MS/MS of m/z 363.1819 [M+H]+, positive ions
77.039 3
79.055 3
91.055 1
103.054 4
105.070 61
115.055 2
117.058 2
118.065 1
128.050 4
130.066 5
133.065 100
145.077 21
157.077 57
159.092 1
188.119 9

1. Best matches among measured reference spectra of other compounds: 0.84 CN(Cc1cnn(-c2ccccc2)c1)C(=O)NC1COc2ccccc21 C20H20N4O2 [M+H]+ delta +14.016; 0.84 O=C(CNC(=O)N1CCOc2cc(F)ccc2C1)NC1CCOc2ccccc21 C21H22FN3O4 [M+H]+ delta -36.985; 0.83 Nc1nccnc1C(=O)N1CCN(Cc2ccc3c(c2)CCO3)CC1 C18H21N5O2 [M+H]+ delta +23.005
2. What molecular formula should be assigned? C21H22N4O2
3. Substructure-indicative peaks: 77.039 = phenyl
4. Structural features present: urea; benzene ring; pyrazole
5. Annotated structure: CN(Cc1cnn(-c2ccccc2)c1)C(=O)NC1CCOc2ccccc21
6. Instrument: Bruker timsTOF Pro 2
7. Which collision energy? 40 eV
8. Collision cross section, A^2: 194.4
